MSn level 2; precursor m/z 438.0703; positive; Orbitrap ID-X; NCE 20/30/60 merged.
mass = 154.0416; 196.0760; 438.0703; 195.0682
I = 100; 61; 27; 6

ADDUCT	[M+H]+
NEUTRAL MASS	437.0635
FORMULA	C19H20ClN3O3S2
FRAGMENTS	195.0682 C10H12ClN2+, 154.0416 C8H9ClN+
SMILES	CCc1cc(-c2csc(S(=O)(=O)N3CCN(c4ccc(Cl)cc4)CC3)c2)on1
NAME	1-(4-CHLOROPHENYL)-4-{[4-(3-ETHYL-1,2-OXAZOL-5-YL)THIOPHEN-2-YL]SULFONYL}PIPERAZINE
